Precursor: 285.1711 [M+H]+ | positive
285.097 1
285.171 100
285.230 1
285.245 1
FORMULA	C16H20N4O
INSTRUMENT	Orbitrap ID-X
COLLISION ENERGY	NCE 20
